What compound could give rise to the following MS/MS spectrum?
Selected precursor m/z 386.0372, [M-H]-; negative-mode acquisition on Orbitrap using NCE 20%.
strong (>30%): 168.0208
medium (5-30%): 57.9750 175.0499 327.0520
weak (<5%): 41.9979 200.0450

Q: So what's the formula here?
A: C18H14ClN3O3S
Q: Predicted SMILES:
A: Cc1ccc(C(=O)NC(=S)Nc2ccc3c(c2)C(=O)N(C)C3=O)cc1Cl
Q: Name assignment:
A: N-(3-chloro-4-methylbenzoyl)-N'-(2-methyl-1,3-dioxo-2,3-dihydro-1H-isoindol-5-yl)thiourea
